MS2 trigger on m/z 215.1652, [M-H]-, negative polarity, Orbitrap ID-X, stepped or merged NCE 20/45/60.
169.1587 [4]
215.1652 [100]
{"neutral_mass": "216.1725", "candidate_formulas": "C12H24O3 (-0.3 ppm)", "formula": "C12H24O3", "np_class": "Fatty acids; Fatty Acids and Conjugates", "groups": "carboxylic acid; alcohol; long alkyl chain", "name": "12-Hydroxydodecanoic acid", "smiles": "O=C(O)CCCCCCCCCCCO", "reported_from": "Pinus radiata"}
